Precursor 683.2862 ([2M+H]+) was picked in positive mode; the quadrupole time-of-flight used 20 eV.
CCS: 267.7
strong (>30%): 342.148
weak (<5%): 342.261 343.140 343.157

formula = C16H16FN7O
fragments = 342.148 C16H17FN7O+
